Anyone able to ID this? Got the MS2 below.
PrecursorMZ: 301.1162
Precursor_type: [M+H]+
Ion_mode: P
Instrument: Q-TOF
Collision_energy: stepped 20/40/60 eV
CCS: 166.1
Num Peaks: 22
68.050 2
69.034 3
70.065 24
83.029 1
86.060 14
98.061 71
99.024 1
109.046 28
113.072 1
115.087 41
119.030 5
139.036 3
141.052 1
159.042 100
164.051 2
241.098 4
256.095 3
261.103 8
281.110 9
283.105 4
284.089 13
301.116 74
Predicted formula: C14H15F3N2O2
Structure, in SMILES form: NC(=O)C1CCN(C(=O)Cc2cccc(C(F)(F)F)c2)C1
